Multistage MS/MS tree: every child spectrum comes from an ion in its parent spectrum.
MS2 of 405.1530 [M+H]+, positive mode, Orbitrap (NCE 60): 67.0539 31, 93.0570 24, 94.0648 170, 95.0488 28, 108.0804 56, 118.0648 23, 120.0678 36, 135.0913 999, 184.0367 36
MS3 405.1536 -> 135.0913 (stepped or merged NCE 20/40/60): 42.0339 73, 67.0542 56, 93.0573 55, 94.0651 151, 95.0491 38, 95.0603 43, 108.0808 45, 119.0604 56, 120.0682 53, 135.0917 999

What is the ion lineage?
C20H20F3N4O2+ -(C12H9F3N2O2)-> C8H11N2+
{"formula": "C20H19F3N4O2", "smiles": "Cc1oc(-c2cccc(C(F)(F)F)c2)nc1C(=O)NC1CCCc2nn(C)cc21"}
